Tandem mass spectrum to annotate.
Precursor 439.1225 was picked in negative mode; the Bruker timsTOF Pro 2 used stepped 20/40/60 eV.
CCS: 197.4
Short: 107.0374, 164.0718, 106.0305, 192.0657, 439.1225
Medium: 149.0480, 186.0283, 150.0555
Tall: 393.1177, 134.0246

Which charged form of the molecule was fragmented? [M+HCOO]-. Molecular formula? C18H17F3N4O3. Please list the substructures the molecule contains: amide; alcohol; benzene ring; pyridine; pyrazole; trifluoromethyl. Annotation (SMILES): CC(=O)Nc1ccc(OCC(O)Cn2nc(C(F)(F)F)c3cnccc32)cc1.
